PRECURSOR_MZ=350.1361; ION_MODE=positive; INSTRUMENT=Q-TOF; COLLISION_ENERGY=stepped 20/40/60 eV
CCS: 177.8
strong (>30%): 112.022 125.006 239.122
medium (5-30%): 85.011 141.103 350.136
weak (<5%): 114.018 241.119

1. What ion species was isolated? [M+H]+
2. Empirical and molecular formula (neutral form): C17H23N3OS2
3. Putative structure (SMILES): Cc1ccsc1C(=O)N1CCC(CN(C)Cc2scnc2C)C1
